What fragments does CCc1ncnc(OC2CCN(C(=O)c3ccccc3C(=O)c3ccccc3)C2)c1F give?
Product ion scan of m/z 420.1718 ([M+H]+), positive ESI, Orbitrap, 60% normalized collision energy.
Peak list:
#m/e	norm. int.
96.0439	4
105.0330	7
143.0609	18
152.0614	14
153.0692	52
181.0643	23
209.0592	100
